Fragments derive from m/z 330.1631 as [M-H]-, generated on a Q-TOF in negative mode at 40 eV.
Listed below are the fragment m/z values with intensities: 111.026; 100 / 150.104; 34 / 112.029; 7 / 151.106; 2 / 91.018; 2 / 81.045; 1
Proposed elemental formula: C18H22FN3O2. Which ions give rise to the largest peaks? 150.104 C8H12N3-, 111.026 C6H4FO-. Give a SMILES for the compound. O=C(CCCOc1cccc(F)c1)N1CCCC(c2ccn[nH]2)C1.
